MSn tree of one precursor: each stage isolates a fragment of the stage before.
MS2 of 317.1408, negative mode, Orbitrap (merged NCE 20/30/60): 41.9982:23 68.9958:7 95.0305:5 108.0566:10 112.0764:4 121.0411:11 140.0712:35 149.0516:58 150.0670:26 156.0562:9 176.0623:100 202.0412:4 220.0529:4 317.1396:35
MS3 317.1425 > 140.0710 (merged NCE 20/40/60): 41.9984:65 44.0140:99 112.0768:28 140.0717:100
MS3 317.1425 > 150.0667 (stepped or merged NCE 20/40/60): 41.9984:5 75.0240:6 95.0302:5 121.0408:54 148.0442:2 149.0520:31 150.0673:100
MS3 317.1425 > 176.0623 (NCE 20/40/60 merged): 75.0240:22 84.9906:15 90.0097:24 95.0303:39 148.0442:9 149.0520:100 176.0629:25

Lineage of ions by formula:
C16H18FN4O2- -(C9H8FN3)-> C7H10NO2-
C16H18FN4O2- -(C9H10FNO)-> C7H8N3O-
C16H18FN4O2- -(C7H11NO2)-> C9H7FN3-
Q: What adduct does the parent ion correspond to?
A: [M-H]-
Q: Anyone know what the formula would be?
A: C16H19FN4O2
Q: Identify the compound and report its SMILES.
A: O=C(Nc1cnn(-c2ccccc2F)c1)NC1CCC(O)CC1
